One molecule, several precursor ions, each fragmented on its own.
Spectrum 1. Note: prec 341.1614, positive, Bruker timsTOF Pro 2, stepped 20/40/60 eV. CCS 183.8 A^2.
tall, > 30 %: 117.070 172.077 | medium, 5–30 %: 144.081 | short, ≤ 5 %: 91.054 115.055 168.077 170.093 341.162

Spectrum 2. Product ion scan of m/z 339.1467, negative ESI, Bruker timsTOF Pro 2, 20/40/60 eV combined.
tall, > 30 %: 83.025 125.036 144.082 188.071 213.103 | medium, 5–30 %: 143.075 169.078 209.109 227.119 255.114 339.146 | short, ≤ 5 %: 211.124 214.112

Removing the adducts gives 340.1541 from 341.1614 as [M+H]+, 340.1540 from 339.1467 as [M-H]-.
1. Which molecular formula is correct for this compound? C18H20N4O3
2. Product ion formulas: from the [M-H]- precursor, 255.114 C15H15N2O2-; 213.103 C13H13N2O-; 144.082 C10H10N-; 125.036 C5H5N2O2-; 83.025 C3H3N2O-
3. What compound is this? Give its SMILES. Cc1cc(C)cc2[nH]c(C(=O)N3CCOC(c4nnc(C)o4)C3)cc12
